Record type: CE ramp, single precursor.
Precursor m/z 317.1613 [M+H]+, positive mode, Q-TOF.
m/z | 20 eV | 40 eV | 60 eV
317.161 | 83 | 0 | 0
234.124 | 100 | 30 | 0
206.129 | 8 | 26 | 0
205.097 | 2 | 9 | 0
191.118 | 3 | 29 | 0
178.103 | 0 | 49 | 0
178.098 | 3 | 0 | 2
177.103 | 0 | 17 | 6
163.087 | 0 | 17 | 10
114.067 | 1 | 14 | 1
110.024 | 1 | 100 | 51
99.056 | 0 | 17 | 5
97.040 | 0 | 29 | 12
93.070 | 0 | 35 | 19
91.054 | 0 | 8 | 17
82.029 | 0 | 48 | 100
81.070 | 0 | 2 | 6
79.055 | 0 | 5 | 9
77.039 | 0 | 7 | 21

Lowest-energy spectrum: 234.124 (C12H16N3O2+) on top. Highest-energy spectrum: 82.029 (C4H4NO+) on top.
Identify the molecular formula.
C16H20N4O3
Annotation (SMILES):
CCc1nnc(C23CCCC2CN(C(=O)c2ocnc2C)C3)o1
